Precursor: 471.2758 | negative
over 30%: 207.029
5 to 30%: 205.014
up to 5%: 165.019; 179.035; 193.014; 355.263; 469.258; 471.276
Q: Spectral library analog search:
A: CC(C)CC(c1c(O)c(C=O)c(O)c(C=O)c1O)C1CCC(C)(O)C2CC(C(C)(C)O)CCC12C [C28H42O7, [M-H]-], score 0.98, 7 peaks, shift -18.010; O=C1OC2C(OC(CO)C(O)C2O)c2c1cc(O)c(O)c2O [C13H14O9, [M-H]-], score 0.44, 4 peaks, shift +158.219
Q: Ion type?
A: [M-H]-
Q: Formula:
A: C28H40O6
Q: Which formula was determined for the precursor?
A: C28H39O6-
Q: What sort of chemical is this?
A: Sesquiterpenoids
Q: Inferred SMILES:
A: CC(C)CC(c1c(O)c(C=O)c(O)c(C=O)c1O)C1(C)CCC2C1C1C(CCC2(C)O)C1(C)C
Q: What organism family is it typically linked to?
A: Myrtaceae
Q: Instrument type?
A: Orbitrap ID-X
Q: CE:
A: NCE 60
